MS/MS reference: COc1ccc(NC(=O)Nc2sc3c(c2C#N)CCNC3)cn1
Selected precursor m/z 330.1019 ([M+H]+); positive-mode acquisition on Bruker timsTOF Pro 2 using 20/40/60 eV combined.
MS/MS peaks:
80.0369 2 C4H4N2+
91.0286 4 C5H3N2+
108.0322 11
119.0245 16 C6H3N2O+
136.0273 27
151.0507 100 C7H7N2O2+
180.0595 5 C8H10N3S+
330.1019 9 C15H16N5O2S+
